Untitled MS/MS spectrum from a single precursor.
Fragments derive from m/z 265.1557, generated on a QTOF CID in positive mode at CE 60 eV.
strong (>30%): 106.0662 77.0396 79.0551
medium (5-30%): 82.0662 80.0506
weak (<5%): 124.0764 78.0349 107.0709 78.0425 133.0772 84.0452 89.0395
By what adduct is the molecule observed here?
[M+H]+
Monoisotopic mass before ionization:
264.1474
Precursor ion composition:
C14H21N2O3+
Product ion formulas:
106.0662 C7H8N+, 82.0662 C5H8N+, 80.0506 C5H6N+, 79.0551 C6H7+, 77.0396 C6H5+
Annotation, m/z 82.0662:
C5H8N+
Interpret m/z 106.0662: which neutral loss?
C7H13NO3
So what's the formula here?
C14H20N2O3
Determine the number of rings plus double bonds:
6
Which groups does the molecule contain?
amide; alcohol; methoxy; pyridine; pyrrolidine
Enter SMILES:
CCc1ccnc(C(=O)N2CC(OC)CC2CO)c1
